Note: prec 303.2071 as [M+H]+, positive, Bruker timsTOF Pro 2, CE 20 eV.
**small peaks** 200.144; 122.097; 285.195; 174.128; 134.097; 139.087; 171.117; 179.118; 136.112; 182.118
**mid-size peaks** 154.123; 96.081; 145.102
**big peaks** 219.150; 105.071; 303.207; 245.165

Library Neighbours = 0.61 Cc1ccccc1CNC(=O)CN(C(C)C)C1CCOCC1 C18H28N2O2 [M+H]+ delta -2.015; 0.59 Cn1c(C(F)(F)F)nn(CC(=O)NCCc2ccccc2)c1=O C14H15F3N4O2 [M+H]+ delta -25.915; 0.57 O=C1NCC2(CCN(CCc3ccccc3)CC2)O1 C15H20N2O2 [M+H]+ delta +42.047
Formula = C18H26N2O2
Rdbe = 7
Smiles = C(=O)(CN(C1CC1)C1(CO)CCC1)NCc1cccc(C)c1
